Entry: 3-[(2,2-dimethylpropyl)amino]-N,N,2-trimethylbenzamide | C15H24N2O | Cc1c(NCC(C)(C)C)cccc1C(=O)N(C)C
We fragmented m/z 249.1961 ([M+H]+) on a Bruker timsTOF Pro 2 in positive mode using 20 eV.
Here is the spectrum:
+++ (over 30%) | 249.197 [C15H25N2O+]	204.139 [C13H18NO+]
++ (5 to 30%) | 179.119 [C10H15N2O+]	176.145 [C12H18N+]	72.045 [C3H6NO+]
Ion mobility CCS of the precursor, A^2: 166.4
